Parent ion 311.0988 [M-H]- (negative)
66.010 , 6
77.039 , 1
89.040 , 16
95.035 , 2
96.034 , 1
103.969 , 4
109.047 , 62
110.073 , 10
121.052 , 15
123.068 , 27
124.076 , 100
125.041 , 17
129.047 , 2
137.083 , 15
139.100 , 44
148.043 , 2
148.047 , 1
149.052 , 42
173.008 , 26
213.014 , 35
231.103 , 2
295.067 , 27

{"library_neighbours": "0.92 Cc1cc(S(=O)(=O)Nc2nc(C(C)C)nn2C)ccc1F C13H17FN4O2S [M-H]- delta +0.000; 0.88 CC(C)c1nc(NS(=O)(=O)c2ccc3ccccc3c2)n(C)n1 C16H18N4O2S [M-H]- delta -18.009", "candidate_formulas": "C13H17FN4O2S (+1.4 ppm), C11H19F2N2O4P (+3.3 ppm), C8H18ClFN8S (+4.2 ppm), C12H22ClFN2O2S (-4.4 ppm), C16H22ClO2P (+4.7 ppm); 48 CHNOPSFCl formulas within 10 ppm", "formula": "C13H17FN4O2S", "fragments": "295.067 C12H12FN4O2S-; 173.008 C7H6FO2S-; 137.083 C6H9N4-; 123.068 C5H7N4-; 121.052 C5H5N4-; 110.073 C5H8N3-; 109.047 C7H6F-", "rdbe": "7", "smiles": "Cc1ccc(S(=O)(=O)Nc2nc(C(C)C)nn2C)cc1F", "instrument": "Bruker timsTOF Pro 2", "collision_energy": "60 eV", "ccs": "171.9"}
